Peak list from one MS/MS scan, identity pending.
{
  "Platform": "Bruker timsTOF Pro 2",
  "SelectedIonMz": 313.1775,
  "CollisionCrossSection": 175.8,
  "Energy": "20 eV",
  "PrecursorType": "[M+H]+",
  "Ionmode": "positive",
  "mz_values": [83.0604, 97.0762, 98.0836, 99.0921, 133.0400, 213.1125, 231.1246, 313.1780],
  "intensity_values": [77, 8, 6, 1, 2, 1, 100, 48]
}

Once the [M+H]+ adduct is accounted for, M = 313.1775 - 1.0073 = 312.1702 Da.
Mass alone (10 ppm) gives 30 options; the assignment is C16H20N6O, error +1.2 ppm, RDBE 10.
Fragments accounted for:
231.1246 C12H15N4O+, loss of C4H6N2
98.0836 C5H10N2+, loss of C11H11N4O
97.0762 C5H9N2+, loss of C11H12N4O
83.0604 C4H7N2+, loss of C12H14N4O
Each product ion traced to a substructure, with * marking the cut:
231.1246 *C1CN(C(=O)c2cc(C#N)cn2C)CCN1C
98.0836 *C1CN(*)CCN1C
97.0762 *C1CN(*)CCN1C
83.0604 *c1nccn1C
The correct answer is 1-methyl-5-[4-methyl-3-(1-methyl-1H-imidazol-2-yl)piperazine-1-carbonyl]-1H-pyrrole-3-carbonitrile, C16H20N6O, SMILES CN1CCN(C(=O)c2cc(C#N)cn2C)CC1c1nccn1C.
